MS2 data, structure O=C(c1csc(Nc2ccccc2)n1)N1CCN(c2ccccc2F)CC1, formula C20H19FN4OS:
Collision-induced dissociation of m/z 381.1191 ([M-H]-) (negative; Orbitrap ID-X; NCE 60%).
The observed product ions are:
41.9980 8
56.9799 4
57.9752 5
66.0344 74
70.9829 11
110.0406 32
116.0500 3
117.0452 100
134.0406 4
141.0455 3
157.0401 8
161.0172 4
175.0329 8
176.0169 7
189.0119 6
201.0486 3
208.0871 13
215.0518 3
242.0384 4
292.0542 7
